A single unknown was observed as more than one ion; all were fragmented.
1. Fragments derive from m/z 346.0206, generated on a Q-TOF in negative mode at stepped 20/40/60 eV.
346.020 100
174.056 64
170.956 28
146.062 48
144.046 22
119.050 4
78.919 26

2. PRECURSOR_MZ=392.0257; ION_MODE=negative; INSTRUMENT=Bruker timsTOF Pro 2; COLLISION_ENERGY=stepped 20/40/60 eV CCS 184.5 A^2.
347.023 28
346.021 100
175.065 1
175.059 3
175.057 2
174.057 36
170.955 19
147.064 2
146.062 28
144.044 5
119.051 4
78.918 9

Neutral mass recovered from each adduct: 347.0279 from 346.0206 as [M-H]-, 347.0275 from 392.0257 as [M+HCOO]-.
1. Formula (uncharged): C15H14BrN3O2
2. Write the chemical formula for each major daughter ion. from the [M+HCOO]- precursor, 346.021 C15H13BrN3O2-, 174.057 C10H8NO2-, 146.062 C9H8NO-, 119.051 C8H7O-, 78.918 Br-
3. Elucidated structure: CC(Nc1ccc(Br)cn1)c1ccc2c(c1)NC(=O)CO2
4. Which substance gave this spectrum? 6-{1-[(5-bromopyridin-2-yl)amino]ethyl}-3,4-dihydro-2H-1,4-benzoxazin-3-one
